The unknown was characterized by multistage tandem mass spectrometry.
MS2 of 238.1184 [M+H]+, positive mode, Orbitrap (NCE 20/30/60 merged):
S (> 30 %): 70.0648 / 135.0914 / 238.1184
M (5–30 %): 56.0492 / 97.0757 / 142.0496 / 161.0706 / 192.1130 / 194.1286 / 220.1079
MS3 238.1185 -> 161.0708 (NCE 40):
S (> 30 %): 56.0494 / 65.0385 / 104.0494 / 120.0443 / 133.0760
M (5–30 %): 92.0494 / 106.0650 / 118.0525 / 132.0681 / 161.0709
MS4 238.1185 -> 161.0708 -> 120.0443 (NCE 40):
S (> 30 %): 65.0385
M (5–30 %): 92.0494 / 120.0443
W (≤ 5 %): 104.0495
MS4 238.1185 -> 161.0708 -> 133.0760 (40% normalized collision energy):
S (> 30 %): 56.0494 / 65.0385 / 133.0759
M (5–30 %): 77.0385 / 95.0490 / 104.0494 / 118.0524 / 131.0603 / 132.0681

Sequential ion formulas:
C11H16N3O3+ -(C2H7NO2)-> C9H9N2O+ -(C2H3N)-> C7H6NO+
C11H16N3O3+ -(C2H7NO2)-> C9H9N2O+ -(CO)-> C8H9N2+
1. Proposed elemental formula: C11H15N3O3
2. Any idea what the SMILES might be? Cc1c(C2C(C(=O)O)CC(=O)N2C)cnn1C
3. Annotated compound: 2-(1,5-dimethyl-1H-pyrazol-4-yl)-1-methyl-5-oxopyrrolidine-3-carboxylic acid
